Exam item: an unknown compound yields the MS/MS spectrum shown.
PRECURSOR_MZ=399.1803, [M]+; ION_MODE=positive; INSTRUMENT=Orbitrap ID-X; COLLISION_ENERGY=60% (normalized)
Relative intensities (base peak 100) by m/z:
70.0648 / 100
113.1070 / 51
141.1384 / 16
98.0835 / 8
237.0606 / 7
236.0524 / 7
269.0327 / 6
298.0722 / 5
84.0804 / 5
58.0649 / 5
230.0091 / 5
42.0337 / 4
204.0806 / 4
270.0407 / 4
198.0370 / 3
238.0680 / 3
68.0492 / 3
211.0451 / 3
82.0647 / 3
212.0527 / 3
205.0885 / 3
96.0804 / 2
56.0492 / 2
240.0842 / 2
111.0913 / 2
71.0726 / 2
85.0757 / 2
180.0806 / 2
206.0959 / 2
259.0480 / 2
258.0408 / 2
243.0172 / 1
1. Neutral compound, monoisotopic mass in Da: 399.1803
2. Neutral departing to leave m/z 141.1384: C14H12NS2
3. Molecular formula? C22H29N3S2
4. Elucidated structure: CCSc1ccc2c(c1)N(CCCN1CCN(C)CC1)c1ccccc1S2
5. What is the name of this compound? thiethylperazine
